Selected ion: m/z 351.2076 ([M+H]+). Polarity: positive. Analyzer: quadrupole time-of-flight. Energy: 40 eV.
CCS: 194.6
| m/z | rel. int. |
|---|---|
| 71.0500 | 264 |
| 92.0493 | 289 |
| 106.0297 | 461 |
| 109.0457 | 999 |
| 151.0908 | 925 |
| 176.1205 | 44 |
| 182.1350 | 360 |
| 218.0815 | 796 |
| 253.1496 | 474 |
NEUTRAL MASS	350.2006
PRECURSOR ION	C19H28FN2O3+
FORMULA	C19H27FN2O3
RDBE	7
GROUPS	amide; lactam; alcohol; benzene ring; aryl fluoride
SMILES	CC(C)C(c1ccc(F)cc1)N(C)C(=O)CN1CCCCC(O)C1=O
NAME	N-[1-(4-fluorophenyl)-2-methylpropyl]-2-(3-hydroxy-2-oxoazepan-1-yl)-N-methylacetamide
